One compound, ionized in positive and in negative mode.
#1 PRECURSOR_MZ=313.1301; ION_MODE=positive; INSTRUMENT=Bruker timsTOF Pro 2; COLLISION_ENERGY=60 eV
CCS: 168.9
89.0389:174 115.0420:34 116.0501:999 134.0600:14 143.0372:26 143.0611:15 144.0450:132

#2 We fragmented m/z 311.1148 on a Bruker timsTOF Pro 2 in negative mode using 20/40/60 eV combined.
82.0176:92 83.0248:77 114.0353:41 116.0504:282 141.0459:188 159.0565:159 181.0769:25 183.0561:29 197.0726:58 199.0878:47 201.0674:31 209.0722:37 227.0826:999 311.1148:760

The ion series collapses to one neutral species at 312.1228 from 313.1301 as [M+H]+; 312.1221 from 311.1148 as [M-H]-.
{"formula": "C16H16N4O3", "fragments": "from the [M-H]- precursor, 227.0826 C13H11N2O2-; 159.0565 C9H7N2O-; 141.0459 C9H5N2-; 116.0504 C8H6N-; 82.0176 C3H2N2O-", "smiles": "O=C(NC1COCC1Oc1cn[nH]c1)c1cccc2cc[nH]c12"}
